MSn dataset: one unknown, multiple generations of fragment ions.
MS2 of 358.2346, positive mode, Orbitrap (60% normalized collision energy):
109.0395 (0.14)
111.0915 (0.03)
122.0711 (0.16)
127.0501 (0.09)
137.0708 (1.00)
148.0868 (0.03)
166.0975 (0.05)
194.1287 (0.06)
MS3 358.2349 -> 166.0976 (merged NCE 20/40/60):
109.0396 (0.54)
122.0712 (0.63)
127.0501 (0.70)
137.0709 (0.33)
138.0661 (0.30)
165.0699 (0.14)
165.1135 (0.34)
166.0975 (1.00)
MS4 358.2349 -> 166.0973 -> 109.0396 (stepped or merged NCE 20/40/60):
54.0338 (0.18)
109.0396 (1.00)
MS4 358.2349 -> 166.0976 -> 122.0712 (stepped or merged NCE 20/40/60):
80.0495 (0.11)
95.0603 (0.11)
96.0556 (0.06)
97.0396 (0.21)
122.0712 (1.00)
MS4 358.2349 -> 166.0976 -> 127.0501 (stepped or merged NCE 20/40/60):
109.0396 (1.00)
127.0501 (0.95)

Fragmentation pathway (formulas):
C18H28N7O+ -(C10H16N4)-> C8H12N3O+ -(C3H7N)-> C5H5N2O+
C18H28N7O+ -(C10H16N4)-> C8H12N3O+ -(C2H4O)-> C6H8N3+
Question: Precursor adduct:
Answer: [M+H]+
Question: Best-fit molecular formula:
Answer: C18H27N7O
Question: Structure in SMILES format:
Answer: C(CNC(=O)c1cc(C)nn1CC)CN1CCN(c2ncccn2)CC1
